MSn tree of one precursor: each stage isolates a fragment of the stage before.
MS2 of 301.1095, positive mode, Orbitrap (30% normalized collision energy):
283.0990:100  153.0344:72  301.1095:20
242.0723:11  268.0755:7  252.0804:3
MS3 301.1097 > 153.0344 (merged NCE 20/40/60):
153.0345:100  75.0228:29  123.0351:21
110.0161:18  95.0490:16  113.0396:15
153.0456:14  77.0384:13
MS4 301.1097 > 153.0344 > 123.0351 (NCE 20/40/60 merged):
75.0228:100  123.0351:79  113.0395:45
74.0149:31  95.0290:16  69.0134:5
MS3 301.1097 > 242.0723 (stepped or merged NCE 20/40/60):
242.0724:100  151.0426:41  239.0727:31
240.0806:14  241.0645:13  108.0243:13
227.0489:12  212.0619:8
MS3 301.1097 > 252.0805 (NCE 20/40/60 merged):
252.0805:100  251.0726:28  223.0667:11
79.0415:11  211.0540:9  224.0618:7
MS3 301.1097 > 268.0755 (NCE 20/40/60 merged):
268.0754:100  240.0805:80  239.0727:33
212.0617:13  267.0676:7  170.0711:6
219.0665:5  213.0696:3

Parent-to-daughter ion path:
C15H14FN4O2+ -(C7H8N4)-> C8H6FO2+
C15H14FN4O2+ -(CH5O2)-> C14H9FN4+
C15H14FN4O2+ -(CH5O)-> C14H9FN4O+
Q: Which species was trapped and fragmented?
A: [M+H]+
Q: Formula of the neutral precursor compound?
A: C15H13FN4O2
Q: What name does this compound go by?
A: 3-FLUORO-4-METHOXY-N-{3-METHYL-[1,2,4]TRIAZOLO[4,3-A]PYRIDIN-8-YL}BENZAMIDE
Q: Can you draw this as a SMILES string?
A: COc1ccc(C(=O)Nc2cccn3c(C)nnc23)cc1F
